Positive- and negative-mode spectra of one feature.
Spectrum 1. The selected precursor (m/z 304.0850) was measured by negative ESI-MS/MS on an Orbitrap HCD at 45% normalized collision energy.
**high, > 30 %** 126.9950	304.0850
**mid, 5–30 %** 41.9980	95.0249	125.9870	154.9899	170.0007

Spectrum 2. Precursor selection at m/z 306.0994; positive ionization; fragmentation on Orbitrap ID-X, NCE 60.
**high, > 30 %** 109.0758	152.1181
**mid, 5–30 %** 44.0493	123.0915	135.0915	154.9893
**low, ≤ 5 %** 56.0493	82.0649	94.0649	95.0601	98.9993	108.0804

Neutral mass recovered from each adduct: 305.0923 from 304.0850 as [M-H]-; 305.0921 from 306.0994 as [M+H]+.
1. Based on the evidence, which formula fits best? C15H16ClN3O2
2. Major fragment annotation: from the [M-H]- precursor, 170.0007 C7H5ClNO2-; 154.9899 C7H4ClO2-; 126.9950 C6H4ClO-; 41.9980 CNO-
3. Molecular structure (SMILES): O=C(c1ccc(Cl)cc1O)N1CCCc2c(cnn2C)C1
